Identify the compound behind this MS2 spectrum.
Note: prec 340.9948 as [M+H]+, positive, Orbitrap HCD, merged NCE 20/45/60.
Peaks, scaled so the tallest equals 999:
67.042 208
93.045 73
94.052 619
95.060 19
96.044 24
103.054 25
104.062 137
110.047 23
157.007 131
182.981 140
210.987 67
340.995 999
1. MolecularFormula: C13H13BrN2O2S
2. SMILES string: Cc1cc(Br)c(S(=O)(=O)Nc2ccncc2)cc1C
3. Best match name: 2-bromo-4,5-dimethyl-N-(4-pyridinyl)benzenesulfonamide
